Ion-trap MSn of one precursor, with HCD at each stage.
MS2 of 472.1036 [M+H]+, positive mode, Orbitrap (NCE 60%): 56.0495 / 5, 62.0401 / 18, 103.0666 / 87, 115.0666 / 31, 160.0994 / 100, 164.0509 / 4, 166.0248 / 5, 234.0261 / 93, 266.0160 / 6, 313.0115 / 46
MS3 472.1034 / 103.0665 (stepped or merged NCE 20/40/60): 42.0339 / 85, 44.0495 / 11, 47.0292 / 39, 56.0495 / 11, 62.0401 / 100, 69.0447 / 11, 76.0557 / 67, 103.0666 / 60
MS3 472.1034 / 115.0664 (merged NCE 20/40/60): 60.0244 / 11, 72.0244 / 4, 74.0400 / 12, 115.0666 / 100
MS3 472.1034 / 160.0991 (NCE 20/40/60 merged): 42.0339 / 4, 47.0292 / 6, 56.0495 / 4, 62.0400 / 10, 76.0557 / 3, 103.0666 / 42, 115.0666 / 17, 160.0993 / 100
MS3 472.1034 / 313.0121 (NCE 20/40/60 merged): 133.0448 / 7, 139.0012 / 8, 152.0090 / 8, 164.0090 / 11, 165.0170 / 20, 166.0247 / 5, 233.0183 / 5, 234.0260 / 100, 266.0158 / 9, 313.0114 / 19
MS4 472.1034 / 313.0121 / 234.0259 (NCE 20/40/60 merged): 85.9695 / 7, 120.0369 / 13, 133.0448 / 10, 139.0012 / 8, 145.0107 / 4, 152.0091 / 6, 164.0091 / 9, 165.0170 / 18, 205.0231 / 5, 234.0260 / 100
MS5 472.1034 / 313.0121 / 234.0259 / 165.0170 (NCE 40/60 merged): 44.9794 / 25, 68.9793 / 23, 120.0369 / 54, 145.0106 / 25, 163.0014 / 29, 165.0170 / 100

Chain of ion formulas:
C17H20F2N7O3S2+, minus C12H9FN2O3S2 gives C5H11FN5+
Question: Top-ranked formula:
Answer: C17H19F2N7O3S2
Question: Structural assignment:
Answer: Cc1nc(NC(=O)NCCc2nnn(CCF)n2)sc1-c1ccc(S(C)(=O)=O)c(F)c1
Question: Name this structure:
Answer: NVP-QAV-572
